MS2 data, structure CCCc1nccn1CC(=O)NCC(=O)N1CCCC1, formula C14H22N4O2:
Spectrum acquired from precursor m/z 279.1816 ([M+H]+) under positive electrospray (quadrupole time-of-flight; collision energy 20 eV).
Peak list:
151.0872 200 C8H11N2O+
169.0978 85 C8H13N2O2+
180.1138 611 C9H14N3O+
208.1085 236 C10H14N3O2+
279.1819 999 C14H23N4O2+
